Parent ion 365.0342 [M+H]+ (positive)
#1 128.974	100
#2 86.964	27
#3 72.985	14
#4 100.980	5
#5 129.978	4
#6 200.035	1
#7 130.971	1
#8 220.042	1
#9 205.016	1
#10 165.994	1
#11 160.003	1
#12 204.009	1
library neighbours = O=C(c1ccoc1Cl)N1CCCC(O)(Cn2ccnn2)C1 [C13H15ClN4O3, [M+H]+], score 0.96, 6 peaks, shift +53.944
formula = C14H12ClF3N2O2S
smiles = O=C(c1ccoc1Cl)N1CCCC(c2nc(C(F)(F)F)cs2)C1
name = 1-(2-chlorofuran-3-carbonyl)-3-[4-(trifluoromethyl)-1,3-thiazol-2-yl]piperidine
instrument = Bruker timsTOF Pro 2
collision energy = 60 eV
ccs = 167.8
